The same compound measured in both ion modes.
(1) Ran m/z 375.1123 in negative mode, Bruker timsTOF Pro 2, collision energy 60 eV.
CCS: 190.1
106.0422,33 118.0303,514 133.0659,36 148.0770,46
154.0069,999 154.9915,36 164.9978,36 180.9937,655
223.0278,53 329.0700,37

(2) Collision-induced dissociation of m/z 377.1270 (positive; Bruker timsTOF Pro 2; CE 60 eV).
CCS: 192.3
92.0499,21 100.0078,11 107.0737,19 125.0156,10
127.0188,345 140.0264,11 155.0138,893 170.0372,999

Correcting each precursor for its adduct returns 376.1196 from 375.1123 as [M-H]-, 376.1197 from 377.1270 as [M+H]+.
1. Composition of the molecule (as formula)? C19H21ClN2O4
2. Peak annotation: from the [M-H]- precursor, 329.0700 C17H14ClN2O3-, 223.0278 C10H8ClN2O2-, 180.9937 C8H4ClNO2-, 154.0069 C7H5ClNO-, 148.0770 C9H10NO-
3. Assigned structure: c12ccccc1OCC(NCc1cc(Cl)c(OCC(N)=O)c(OC)c1)C2
